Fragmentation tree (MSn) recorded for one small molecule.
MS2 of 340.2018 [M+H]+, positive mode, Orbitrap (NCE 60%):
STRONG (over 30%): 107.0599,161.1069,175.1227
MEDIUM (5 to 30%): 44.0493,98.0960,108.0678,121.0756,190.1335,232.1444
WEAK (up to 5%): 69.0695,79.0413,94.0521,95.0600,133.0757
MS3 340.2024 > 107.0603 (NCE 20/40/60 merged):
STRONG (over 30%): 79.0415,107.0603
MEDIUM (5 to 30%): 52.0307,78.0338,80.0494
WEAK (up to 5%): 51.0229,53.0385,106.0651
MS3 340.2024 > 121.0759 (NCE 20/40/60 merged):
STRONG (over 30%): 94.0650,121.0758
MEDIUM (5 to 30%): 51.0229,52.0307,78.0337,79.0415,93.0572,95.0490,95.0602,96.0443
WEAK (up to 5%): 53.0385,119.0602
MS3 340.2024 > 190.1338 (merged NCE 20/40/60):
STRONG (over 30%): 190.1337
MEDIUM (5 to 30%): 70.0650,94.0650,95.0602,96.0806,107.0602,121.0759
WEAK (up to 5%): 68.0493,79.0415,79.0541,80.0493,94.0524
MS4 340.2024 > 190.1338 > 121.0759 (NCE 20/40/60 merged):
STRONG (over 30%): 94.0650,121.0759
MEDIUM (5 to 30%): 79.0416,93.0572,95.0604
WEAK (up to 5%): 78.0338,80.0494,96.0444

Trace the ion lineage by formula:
C20H26N3O2+ -(C14H19NO2)-> C6H7N2+
C20H26N3O2+ -(C13H17NO2)-> C7H9N2+
C20H26N3O2+ -(C9H10O2)-> C11H16N3+ -(C4H7N)-> C7H9N2+
Question: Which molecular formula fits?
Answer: C20H25N3O2
Question: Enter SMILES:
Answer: Cc1ccccc1OCC(=O)NCC1CCN(c2ccncc2)CC1
